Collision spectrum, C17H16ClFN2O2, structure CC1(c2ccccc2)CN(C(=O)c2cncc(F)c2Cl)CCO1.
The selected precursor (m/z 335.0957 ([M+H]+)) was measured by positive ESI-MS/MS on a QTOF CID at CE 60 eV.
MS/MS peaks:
91.054[17] (C7H7+) | 96.024[37] (C5H3FN+) | 102.975[18] | 105.070[7] (C8H9+) | 109.979[16] (C5HClN+) | 115.054[16] (C9H7+) | 117.071[6] | 124.019[5] (C6H3FNO+) | 129.986[100] (C5H2ClFN+) | 132.001[15] (C5H4ClFN+) | 157.981[20] (C6H2ClFNO+) | 159.996[8] (C6H4ClFNO+)
CCS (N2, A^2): 170.3
